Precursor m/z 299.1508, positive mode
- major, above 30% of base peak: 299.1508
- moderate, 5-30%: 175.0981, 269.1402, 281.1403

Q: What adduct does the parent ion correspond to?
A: [M+H]+
Q: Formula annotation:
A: C16H18N4O2
Q: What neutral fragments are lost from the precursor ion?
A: H2O (water) to 281.1403, CH2O (formaldehyde) to 269.1402
Q: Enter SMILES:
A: O=C(Nc1cnn(Cc2ccncc2)c1)C1CC12CCOC2
Q: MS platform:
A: Orbitrap ID-X
Q: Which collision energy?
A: 15% (normalized)
